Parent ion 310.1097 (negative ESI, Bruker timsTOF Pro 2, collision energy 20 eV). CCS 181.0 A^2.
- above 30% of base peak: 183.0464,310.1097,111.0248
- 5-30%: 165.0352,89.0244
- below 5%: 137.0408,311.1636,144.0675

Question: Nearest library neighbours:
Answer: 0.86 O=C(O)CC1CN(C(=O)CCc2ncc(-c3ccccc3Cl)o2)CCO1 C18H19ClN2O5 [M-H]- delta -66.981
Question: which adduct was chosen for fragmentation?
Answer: [M-H]-
Question: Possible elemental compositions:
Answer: C15H18FNO5 (+0.2 ppm), C6H17F4N7OS (+5.9 ppm), C12H18N5O3P (+7.2 ppm); 40 CHNOPSFCl formulas within 10 ppm
Question: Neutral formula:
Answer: C15H18FNO5
Question: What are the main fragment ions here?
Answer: 165.0352 C9H6FO2-; 111.0248 C6H4FO-; 89.0244 C3H5O3-
Question: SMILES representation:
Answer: CC(Oc1cccc(F)c1)C(=O)N1CCOC(CC(=O)O)C1
Question: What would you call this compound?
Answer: 2-{4-[2-(3-fluorophenoxy)propanoyl]morpholin-2-yl}acetic acid
